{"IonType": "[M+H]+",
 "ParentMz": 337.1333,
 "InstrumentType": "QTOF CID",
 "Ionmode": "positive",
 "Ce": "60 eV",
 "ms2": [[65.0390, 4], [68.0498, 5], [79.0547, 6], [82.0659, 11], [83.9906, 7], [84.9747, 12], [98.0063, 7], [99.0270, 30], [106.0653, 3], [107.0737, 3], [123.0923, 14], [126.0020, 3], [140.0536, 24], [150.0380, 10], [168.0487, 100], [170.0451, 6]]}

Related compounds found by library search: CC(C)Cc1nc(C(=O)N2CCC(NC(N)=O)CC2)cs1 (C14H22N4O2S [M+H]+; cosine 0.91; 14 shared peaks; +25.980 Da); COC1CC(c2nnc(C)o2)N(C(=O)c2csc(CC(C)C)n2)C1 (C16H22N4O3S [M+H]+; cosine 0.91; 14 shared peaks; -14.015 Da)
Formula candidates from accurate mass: C15H17F5N2O (-0.2 ppm), C15H20N4O3S (+1.2 ppm), C22H21ClO (-6.2 ppm), C19H22ClFO2 (-9.6 ppm); 64 CHNOPSFCl formulas within 10 ppm
Candidate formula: C15H20N4O3S
What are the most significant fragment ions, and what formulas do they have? 168.0487 C8H10NOS+, 150.0380 C8H8NS+, 140.0536 C7H10NS+, 98.0063 C4H4NS+, 83.9906 C3H2NS+, 68.0498 C4H6N+
Which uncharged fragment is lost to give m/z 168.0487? C7H11N3O2
What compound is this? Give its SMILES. Cc1noc(C2CC(O)CN2C(=O)c2csc(CC(C)C)n2)n1
